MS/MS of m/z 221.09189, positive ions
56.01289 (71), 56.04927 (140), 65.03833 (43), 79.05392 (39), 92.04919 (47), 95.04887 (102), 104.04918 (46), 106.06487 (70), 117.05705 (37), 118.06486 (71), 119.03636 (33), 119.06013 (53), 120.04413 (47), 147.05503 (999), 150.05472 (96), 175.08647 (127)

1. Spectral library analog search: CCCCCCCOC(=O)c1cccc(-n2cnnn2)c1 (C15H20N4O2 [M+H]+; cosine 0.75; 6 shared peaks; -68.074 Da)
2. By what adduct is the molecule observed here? [M+H]+
3. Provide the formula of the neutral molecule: C11H12N2O3
4. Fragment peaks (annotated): 175.08647 C10H11N2O+, 150.05472 C8H8NO2+, 147.05503 C8H7N2O+, 95.04887 C6H7O+, 56.04927 C3H6N+
5. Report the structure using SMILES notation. O=C(O)c1cccc(N2CCCNC2=O)c1
6. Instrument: Orbitrap ID-X
7. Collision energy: NCE 60%
